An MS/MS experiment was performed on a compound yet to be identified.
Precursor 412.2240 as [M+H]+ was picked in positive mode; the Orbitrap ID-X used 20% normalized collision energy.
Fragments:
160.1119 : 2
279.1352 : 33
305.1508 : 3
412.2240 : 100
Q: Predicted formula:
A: C24H25N7
Q: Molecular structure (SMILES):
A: c1ccc(CNc2nc(N3CCN(Cc4ccccc4)CC3)nc3nccnc23)cc1
Q: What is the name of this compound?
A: N-benzyl-2-(4-benzylpiperazin-1-yl)pteridin-4-amine
